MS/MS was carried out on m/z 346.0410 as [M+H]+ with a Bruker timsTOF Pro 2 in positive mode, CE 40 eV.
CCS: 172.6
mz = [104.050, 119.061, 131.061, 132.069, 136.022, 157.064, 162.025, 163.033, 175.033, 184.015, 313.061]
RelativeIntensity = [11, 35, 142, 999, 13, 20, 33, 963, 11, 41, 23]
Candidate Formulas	C12H10F3N5S2 (+2.2 ppm), C17H13ClNO3P (+4.5 ppm), C12H5F2N9S (-5.6 ppm), C16H6F3N3O3 (-7.0 ppm); 116 CHNOPSFCl formulas within 10 ppm
Formula	C12H10F3N5S2
Precursor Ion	C12H11F3N5S2+
Fragments	184.015 C4H5F3N3S+, 163.033 C8H7N2S+, 131.061 C8H7N2+, 119.061 C7H7N2+
Smiles	FC(F)(F)CNc1nnc(SCc2cccc3nccn23)s1
Name	5-[({imidazo[1,2-a]pyridin-5-yl}methyl)sulfanyl]-N-(2,2,2-trifluoroethyl)-1,3,4-thiadiazol-2-amine
